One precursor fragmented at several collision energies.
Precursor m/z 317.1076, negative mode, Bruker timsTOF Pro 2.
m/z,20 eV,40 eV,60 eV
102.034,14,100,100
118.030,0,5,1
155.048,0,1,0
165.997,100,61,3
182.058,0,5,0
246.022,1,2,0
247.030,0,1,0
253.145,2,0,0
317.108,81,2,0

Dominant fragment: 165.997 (C7H4NO2S-) at low energy, 102.034 (C7H4N-) at high energy.
adduct: [M-H]-
fragments: 165.997 C7H4NO2S-, 102.034 C7H4N-
formula: C15H18N4O2S
smiles: CC(C)CCN(c1cn[nH]c1)S(=O)(=O)c1cccc(C#N)c1
